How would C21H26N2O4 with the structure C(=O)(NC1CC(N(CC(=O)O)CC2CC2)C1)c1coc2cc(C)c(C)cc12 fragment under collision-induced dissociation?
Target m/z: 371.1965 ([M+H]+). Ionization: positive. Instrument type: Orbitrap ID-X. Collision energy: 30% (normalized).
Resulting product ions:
55.054  9 "C4H7+", 82.065  3 "C5H8N+", 125.071  4 "C6H9N2O+", 128.071  11 "C6H10NO2+", 159.081  3, 173.060  100 "C11H9O2+", 182.118  5 "C10H16NO2+", 227.107  3 "C15H15O2+", 242.118  32 "C15H16NO2+", 271.145  3 "C16H19N2O2+", 317.150  9 "C17H21N2O4+", 371.197  3 "C21H27N2O4+"
